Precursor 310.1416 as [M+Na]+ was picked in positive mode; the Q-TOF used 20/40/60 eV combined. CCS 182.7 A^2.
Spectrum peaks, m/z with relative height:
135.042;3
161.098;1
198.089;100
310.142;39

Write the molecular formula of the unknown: C17H21NO3. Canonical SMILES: Cc1ccccc1C1CC1C(=O)NC(C)(C(=O)O)C1CC1.
